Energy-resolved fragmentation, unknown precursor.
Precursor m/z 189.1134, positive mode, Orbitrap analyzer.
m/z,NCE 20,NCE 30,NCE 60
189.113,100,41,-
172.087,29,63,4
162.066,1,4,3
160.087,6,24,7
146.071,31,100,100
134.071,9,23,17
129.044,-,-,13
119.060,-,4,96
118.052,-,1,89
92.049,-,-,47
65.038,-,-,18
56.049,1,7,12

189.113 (C10H13N4+) rules the low-energy spectrum, and 146.071 (C8H8N3+) rules the high-energy one.
Q: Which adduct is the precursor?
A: [M+H]+
Q: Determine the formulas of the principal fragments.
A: 172.087 C10H10N3+; 160.087 C9H10N3+; 146.071 C8H8N3+; 134.071 C7H8N3+; 129.044 C8H5N2+; 119.060 C7H7N2+; 118.052 C7H6N2+; 56.049 C3H6N+
Q: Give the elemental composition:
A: C10H12N4
Q: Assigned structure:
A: n1c(N2CC(N)C2)[nH]c2ccccc12
